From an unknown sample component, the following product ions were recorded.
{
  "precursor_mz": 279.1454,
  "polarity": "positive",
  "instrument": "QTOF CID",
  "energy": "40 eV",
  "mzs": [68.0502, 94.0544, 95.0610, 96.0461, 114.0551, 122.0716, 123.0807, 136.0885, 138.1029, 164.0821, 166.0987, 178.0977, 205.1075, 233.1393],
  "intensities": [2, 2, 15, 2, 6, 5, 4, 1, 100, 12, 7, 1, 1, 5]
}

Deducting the [M+H]+ adduct from the precursor gives 279.1454 - 1.0073 = 278.1381 Da.
13 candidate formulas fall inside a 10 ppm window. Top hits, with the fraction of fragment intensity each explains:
C13H18N4O3 +0.8 ppm, 100%
C10H19FN4O4 -3.3 ppm, 88%
C11H23N2O4P -5.1 ppm, 99%
C11H15FN8 -8.1 ppm, 91%
C11H17F3N4O +9.6 ppm, 88%
Rather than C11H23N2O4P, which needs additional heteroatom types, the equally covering C13H18N4O3 is selected (+0.8 ppm, RDBE 7).
My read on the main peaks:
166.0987 C8H12N3O+, loss of C5H7NO2
164.0821 C8H10N3O+, loss of C5H9NO2
138.1029 C7H12N3+, loss of C6H7NO3
114.0551 C5H8NO2+, loss of C8H11N3O
95.0610 C5H7N2+, loss of C8H12N2O3
Annotation: CN(C)c1cncc(NC(=O)C2CCC(C(=O)O)N2)c1, C13H18N4O3
